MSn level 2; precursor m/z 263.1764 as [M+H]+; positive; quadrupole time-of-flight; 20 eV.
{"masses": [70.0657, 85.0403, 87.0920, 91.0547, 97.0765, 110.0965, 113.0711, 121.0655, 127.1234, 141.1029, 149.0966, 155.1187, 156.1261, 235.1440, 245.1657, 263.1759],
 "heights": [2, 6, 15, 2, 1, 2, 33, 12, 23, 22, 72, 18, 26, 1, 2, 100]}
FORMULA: C15H22N2O2
FRAGMENTS: 156.1261 C8H16N2O+, 149.0966 C10H13O+, 141.1029 C7H13N2O+, 127.1234 C7H15N2+, 113.0711 C5H9N2O+
RDBE: 6
SMILES: CCC(Oc1cccc(C)c1)C(=O)N1CCC(N)C1
